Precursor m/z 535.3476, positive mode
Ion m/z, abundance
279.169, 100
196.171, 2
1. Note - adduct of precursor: [2M+Na]+
2. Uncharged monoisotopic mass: 256.1787
3. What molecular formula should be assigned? C13H24N2O3
4. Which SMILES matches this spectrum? CC1(C)CCC(CC(=O)NCCOC(N)=O)CC1
5. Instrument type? Bruker timsTOF Pro 2
6. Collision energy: 40 eV
7. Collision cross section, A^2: 232.1
